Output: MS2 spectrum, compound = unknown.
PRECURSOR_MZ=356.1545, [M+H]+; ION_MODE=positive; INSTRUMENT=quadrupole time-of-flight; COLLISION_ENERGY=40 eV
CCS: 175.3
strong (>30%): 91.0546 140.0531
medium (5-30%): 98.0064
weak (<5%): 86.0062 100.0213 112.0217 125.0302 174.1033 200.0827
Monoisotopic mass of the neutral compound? 355.1467
Parent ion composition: C18H22N5OS+
What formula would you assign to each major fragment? 140.0531 C7H10NS+; 125.0302 C6H7NS+; 91.0546 C7H7+
Formula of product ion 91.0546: C7H7+
The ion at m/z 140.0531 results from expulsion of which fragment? C11H12N4O
Motif-indicating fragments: 91.0546 = benzyl/tropylium
Best-fit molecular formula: C18H21N5OS
Degrees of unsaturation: 11
Substructure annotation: urea, benzene ring, pyrazole, thiazole
Suggested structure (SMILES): CCC(C)(NC(=O)Nc1ccnn1Cc1ccccc1)c1nccs1
Which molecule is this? 3-(1-benzyl-1H-pyrazol-5-yl)-1-[2-(1,3-thiazol-2-yl)butan-2-yl]urea
